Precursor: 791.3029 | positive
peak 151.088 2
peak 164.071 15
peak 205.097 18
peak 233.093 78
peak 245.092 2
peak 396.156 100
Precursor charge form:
[2M+H]+
Predicted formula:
C21H21N3O5
Annotate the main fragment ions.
396.156 C21H22N3O5+, 233.093 C12H13N2O3+, 205.097 C11H13N2O2+, 164.071 C9H10NO2+
Total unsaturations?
13
Assigned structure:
O=C(Nc1cnc2c(c1)COCC2)C1CC(=O)N(c2ccc3c(c2)OCCO3)C1
Instrument:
Bruker timsTOF Pro 2
Collision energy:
60 eV
Collision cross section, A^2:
272.2
